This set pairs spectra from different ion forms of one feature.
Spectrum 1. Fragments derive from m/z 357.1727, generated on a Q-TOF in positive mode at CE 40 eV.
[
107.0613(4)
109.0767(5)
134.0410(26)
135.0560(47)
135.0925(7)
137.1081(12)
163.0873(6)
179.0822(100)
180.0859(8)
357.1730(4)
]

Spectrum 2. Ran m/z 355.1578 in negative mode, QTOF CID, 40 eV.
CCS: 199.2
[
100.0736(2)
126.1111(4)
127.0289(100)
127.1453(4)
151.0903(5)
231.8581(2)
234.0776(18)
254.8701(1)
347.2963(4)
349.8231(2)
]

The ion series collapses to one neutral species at 356.1654 from 357.1727 as [M+H]+, 356.1651 from 355.1578 as [M-H]-.
Question: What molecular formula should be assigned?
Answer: C19H21FN4O2
Question: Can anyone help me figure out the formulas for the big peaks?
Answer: from the [M-H]- precursor, 127.0289 C8H3N2-
Question: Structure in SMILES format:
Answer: CCn1nc2c(c1C(=O)NCc1ccc(C#N)cc1F)CC(C)OC2C
